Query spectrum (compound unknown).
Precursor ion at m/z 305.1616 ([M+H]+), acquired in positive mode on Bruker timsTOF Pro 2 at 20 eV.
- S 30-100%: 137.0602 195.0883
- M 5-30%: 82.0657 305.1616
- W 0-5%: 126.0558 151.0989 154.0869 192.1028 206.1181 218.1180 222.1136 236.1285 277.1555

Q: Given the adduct [M+H]+, what is the neutral mass? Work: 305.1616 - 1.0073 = 304.1543 Da.
The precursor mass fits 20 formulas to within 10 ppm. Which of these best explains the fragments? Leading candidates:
C12H21FN4O4 -1.2 ppm, 98%
C15H20N4O3 +2.6 ppm, 100%
C10H21ClN8O +5.4 ppm, 100%
C9H21N8O2P +6.0 ppm, 100%
C10H18F2N8O -9.3 ppm, 97%
Candidate C15H20N4O3 preferred (+2.6 ppm, RDBE 8); candidates such as C10H21ClN8O achieve the same coverage only with more heteroatom kinds.
Fragments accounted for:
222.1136 C12H16NO3+, loss of C3H5N3
206.1181 C12H16NO2+, loss of C3H5N3O
195.0883 C8H11N4O2+, loss of C7H10O
154.0869 C8H12NO2+, loss of C7H9N3O
137.0602 C8H9O2+, loss of C7H12N4O
82.0657 C5H8N+, loss of C10H13N3O3
Fragment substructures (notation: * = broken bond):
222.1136 *C1(O)CCN(C(=O)c2cc(C)c(CC)o2)C1
206.1181 *C1(*)CCN(C(=O)c2cc(C)c(CC)o2)C1
195.0883 *C(=O)N1CCC(O)(Cn2ccnn2)C1
154.0869 *N(*)C(=O)c1cc(C)c(CC)o1
Solution: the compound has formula C15H20N4O3 and SMILES CCc1oc(C(=O)N2CCC(O)(Cn3ccnn3)C2)cc1C.
